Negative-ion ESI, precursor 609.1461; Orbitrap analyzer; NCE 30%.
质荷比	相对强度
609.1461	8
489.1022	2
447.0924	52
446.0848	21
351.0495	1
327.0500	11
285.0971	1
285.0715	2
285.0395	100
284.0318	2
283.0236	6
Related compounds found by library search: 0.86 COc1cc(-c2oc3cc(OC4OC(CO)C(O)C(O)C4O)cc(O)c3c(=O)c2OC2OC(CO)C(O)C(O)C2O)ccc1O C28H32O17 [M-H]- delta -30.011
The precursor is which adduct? [M-H]-
Formulas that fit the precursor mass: C27H30O16 (0.0 ppm), C22H36Cl2F3N4O4PS (+1.6 ppm), C28H28ClF4N4O3P (+1.7 ppm), C29H24ClN10O2P (+3.9 ppm), C26H37Cl2FN2O5S2 (+4.7 ppm); 504 CHNOPSFCl formulas within 5 ppm
Which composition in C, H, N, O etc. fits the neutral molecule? C27H30O16
Which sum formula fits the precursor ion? C27H29O16-
What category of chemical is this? Flavonoids
Biosynthetic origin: Shikimates and Phenylpropanoids / Flavonoids / Flavonols
Groups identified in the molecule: phenol; alcohol; glycoside; benzene ring
Candidate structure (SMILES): O=c1c(OC2OC(CO)C(O)C(O)C2O)c(-c2ccc(O)cc2)oc2cc(OC3OC(CO)C(O)C(O)C3O)cc(O)c12
Title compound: Kaempferol 3,7-diglucoside
Which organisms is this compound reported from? Vicia faba, Trigonella foenum-graecum, Wisteria floribunda, Vicia sepium and 10 more
